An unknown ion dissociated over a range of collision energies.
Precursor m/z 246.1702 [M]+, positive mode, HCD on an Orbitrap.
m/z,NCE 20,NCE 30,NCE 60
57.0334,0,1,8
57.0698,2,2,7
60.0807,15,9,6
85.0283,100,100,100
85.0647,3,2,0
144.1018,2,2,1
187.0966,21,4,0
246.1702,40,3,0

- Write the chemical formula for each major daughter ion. 187.0966 C9H15O4+, 85.0283 C4H5O2+, 60.0807 C3H10N+
- Proposed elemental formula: C12H24NO4+
- Assign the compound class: Fatty Acyls / Fatty acid esters
- SMILES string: CCCCC(=O)OC(CC(=O)O)C[N+](C)(C)C
- Name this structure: Valerylcarnitine
